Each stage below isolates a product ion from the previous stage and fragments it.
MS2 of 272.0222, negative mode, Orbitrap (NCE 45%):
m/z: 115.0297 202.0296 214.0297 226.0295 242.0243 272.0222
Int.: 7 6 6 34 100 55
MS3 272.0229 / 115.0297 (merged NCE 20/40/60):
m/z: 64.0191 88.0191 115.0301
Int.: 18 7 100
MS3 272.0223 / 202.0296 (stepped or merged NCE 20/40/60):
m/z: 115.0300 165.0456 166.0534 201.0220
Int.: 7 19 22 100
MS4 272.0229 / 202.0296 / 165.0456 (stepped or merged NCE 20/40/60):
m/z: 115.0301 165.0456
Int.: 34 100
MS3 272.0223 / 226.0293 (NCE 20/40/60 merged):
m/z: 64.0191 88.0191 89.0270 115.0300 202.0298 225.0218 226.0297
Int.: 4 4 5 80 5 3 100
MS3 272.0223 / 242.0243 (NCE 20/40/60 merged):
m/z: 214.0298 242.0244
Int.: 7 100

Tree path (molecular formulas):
C13H7ClN3O2-, minus C6H4ClNO2 gives C7H3N2-
C13H7ClN3O2-, minus NO2 gives C13H7ClN2-
C13H7ClN3O2-, minus NO gives C13H7ClN2O-
Question: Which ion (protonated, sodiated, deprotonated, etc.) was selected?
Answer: [M-H]-
Question: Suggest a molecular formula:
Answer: C13H8ClN3O2
Question: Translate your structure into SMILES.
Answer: O=[N+]([O-])c1ccc2nc(-c3ccc(Cl)cc3)[nH]c2c1
